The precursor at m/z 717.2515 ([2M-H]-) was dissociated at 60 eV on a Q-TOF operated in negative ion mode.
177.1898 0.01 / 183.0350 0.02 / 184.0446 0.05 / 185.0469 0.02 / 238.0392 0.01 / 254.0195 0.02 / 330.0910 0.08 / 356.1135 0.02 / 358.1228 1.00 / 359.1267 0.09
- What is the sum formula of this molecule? C18H21N3O3S
- Does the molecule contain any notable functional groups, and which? amide; sulfonamide; benzene ring; pyridine; pyrrolidine
- Can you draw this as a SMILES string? Cc1cc(S(N)(=O)=O)cc(C(=O)N2CCCC2c2cccnc2)c1C
